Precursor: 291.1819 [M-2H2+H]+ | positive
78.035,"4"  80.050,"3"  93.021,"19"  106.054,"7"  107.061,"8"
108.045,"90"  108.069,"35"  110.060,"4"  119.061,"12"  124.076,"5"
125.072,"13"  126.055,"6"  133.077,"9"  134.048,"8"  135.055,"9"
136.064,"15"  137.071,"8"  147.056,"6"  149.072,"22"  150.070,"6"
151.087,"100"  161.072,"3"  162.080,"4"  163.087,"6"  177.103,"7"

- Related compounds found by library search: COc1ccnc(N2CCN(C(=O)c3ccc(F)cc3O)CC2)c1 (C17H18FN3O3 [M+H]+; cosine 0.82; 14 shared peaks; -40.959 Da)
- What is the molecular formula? C15H26N4O2
- Annotate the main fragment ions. 151.087 C8H11N2O+, 149.072 C8H9N2O+, 136.064 C7H8N2O+, 135.055 C7H7N2O+, 125.072 C6H9N2O+, 119.061 C7H7N2+, 108.069 C6H8N2+, 108.045 C6H6NO+
- SMILES: CCC1COCCN1C(=O)NCc1nccn1CC(C)C
- Which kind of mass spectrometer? Bruker timsTOF Pro 2
- Collision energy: 60 eV
- CCS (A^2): 163.5
